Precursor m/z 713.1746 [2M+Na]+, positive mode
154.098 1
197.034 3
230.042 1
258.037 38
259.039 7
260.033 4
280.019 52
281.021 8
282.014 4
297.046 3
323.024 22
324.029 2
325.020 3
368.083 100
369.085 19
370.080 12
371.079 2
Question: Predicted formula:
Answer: C12H19N5O3S2
Question: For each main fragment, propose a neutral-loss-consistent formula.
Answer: 323.024 C10H12N4NaO3S2+
Question: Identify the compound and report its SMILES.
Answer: CCNC(=O)NC(=O)C(C)Sc1nnc(N2CCOCC2)s1
Question: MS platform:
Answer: Bruker timsTOF Pro 2
Question: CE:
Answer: stepped 20/40/60 eV
Question: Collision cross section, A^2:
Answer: 254.2
